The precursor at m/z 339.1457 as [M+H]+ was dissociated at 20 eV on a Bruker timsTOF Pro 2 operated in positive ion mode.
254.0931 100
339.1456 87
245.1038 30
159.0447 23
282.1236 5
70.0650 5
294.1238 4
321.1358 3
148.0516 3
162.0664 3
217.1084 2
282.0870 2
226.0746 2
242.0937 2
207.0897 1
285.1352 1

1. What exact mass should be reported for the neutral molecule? 338.1379
2. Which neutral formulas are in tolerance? C18H18N4O3 (+1.6 ppm), C15H25ClF2N2S (-3.2 ppm), C18H18F4N2 (-6.5 ppm), C16H17F3N4O (+8.8 ppm); 54 CHNOPSFCl formulas within 10 ppm
3. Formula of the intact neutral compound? C18H18N4O3
4. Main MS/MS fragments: 321.1358 C18H17N4O2+; 294.1238 C17H16N3O2+; 254.0931 C14H12N3O2+; 245.1038 C12H13N4O2+; 159.0447 C10H7O2+; 148.0516 C7H6N3O+; 70.0650 C4H8N+
5. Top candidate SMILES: C(C(=O)NC1CC1)n1cc(NC(=O)C2=Cc3ccccc3OC2)cn1
6. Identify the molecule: N-{1-[(cyclopropylcarbamoyl)methyl]-1H-pyrazol-4-yl}-2H-chromene-3-carboxamide
